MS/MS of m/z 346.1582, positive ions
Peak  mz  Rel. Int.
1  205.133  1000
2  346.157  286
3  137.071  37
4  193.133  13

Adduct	[M+H]+
Neutral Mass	345.1511
Candidate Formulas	C18H23N3O2S (-0.5 ppm), C17H25ClFNO3 (+0.6 ppm), C14H26ClF2NO4 (-2.7 ppm), C20H24ClNO2 (+4.0 ppm); 27 CHNOPSFCl formulas within 5 ppm
Formula	C18H23N3O2S
Precursor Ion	C18H24N3O2S+
Smiles	Cc1csc(C(=O)NCc2nn(C3CCCC3)c3c2COCC3)c1
Instrument	Orbitrap ID-X
Collision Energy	NCE 20%
